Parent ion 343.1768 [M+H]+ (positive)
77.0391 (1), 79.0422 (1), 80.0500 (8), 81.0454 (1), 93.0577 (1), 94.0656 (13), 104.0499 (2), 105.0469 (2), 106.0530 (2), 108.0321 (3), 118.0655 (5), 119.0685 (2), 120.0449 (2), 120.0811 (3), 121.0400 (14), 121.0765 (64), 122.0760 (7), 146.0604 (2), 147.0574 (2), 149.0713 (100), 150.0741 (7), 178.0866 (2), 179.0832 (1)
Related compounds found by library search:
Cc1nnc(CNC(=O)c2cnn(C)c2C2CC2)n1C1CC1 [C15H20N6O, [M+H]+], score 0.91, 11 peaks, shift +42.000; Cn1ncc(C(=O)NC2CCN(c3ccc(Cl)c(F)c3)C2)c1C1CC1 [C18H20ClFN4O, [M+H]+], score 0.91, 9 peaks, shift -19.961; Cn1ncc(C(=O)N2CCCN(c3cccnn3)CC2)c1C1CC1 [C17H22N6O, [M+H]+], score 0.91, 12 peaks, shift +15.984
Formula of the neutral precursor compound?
C18H22N4O3
Product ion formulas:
149.0713 C8H9N2O+; 121.0765 C7H9N2+; 121.0400 C6H5N2O+
Write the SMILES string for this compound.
COC(=O)CC(C)(NC(=O)c1cnn2c1CCCC2)c1ccncc1
Instrument:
Bruker timsTOF Pro 2
Which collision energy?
60 eV
Collision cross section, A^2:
189.8
